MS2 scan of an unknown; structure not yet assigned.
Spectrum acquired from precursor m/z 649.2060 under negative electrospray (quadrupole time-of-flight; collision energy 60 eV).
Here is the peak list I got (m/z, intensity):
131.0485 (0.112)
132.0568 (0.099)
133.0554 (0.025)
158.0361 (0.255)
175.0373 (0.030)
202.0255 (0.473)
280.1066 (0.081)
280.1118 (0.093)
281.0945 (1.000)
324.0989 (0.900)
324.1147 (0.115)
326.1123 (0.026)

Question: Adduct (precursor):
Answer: [2M-H]-
Question: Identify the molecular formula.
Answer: C17H15N3O4
Question: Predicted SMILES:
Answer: COC(C(=O)Nc1cccc(-c2noc(=O)[nH]2)c1)c1ccccc1
Question: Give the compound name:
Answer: 2-methoxy-N-[3-(5-oxo-4,5-dihydro-1,2,4-oxadiazol-3-yl)phenyl]-2-phenylacetamide
